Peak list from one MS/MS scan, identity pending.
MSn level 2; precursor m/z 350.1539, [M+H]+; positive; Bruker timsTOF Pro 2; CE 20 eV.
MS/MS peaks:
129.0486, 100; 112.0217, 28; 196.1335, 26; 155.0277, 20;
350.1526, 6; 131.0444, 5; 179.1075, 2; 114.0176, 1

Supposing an [M+H]+ ion, M works out to 350.1539 - 1.0073 = 349.1466 Da.
Of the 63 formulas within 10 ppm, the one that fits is C17H23N3O3S (+1.7 ppm, RDBE 8).
Fragment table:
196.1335 C11H18NO2+, loss of C6H6N2OS
155.0277 C6H7N2OS+, loss of C11H17NO2
129.0486 C5H9N2S+, loss of C12H15NO3
112.0217 C5H6NS+, loss of C12H18N2O3
Rough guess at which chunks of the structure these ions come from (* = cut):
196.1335 *NCCCc1ccc(OC)c(OC)c1
155.0277 *C(=O)NCc1nc(C)cs1
129.0486 *NCc1nc(C)cs1
112.0217 *Cc1nc(C)cs1
Solution: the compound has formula C17H23N3O3S and SMILES O=C(NCCCc1ccc(OC)c(OC)c1)NCc1nc(C)cs1.
